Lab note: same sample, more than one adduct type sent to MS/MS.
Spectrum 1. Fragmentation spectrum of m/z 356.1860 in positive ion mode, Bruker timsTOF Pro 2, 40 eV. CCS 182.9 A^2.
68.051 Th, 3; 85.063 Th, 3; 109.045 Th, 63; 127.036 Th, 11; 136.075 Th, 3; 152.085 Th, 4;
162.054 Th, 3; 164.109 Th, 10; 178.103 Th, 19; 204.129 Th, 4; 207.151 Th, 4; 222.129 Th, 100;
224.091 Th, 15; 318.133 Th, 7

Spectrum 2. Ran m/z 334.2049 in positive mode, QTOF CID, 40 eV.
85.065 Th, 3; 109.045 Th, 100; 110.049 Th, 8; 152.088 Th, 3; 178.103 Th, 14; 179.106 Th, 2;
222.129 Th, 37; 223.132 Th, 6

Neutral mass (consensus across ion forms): 333.1968 from 356.1860 as [M+Na]+, 333.1976 from 334.2049 as [M+H]+
Q: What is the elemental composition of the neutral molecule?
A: C17H24FN5O
Q: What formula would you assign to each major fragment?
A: from the [M+H]+ precursor, 222.129 C13H17FNO+; 178.103 C11H13FN+; 109.045 C7H6F+
Q: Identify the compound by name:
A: [(3-fluorophenyl)methyl][(oxolan-2-yl)methyl]{[1-(propan-2-yl)-1H-1,2,3,4-tetrazol-5-yl]methyl}amine
Q: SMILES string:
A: c1ccc(F)cc1CN(Cc1nnnn1C(C)C)CC1CCCO1
